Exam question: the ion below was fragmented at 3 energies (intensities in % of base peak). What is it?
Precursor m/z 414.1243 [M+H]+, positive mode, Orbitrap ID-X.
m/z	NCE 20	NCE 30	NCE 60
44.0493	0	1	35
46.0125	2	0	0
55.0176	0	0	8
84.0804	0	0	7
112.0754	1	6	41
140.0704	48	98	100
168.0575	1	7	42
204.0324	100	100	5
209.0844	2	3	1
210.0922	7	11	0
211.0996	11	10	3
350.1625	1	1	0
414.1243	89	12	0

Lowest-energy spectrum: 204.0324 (C7H10NO4S+) on top. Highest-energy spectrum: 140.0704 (C7H10NO2+) on top.
Q: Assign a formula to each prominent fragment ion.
211.0996 C11H16ClN2+; 204.0324 C7H10NO4S+; 168.0575 C9H11ClN+; 140.0704 C7H10NO2+; 112.0754 C6H10NO+; 44.0493 C2H6N+
Write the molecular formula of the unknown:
C18H24ClN3O4S
Give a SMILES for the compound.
C1(=O)CCCC(=O)N1CCS(=O)(=O)N1CCN(c2cc(Cl)ccc2C)CC1
